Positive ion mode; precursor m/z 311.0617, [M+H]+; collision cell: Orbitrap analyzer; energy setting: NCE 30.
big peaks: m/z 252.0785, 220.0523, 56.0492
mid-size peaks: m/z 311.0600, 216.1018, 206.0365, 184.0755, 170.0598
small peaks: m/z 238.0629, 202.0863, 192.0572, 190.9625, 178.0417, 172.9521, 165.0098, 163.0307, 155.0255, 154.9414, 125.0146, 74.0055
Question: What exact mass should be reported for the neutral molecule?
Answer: 310.0543
Question: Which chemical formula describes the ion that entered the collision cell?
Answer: C14H16ClN2O2S+
Question: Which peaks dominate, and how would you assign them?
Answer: 252.0785 C13H15ClNO2+; 220.0523 C12H11ClNO+; 216.1018 C13H14NO2+; 206.0365 C11H9ClNO+; 170.0598 C11H8NO+
Question: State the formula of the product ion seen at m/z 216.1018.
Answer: C13H14NO2+
Question: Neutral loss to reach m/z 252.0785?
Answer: CHNS
Question: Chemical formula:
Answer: C14H15ClN2O2S
Question: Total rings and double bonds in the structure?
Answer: 8
Question: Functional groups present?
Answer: ester, methoxy, benzene ring, aryl chloride
Question: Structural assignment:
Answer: COC(=O)C1=C(C)N(C)C(=S)NC1c1ccccc1Cl
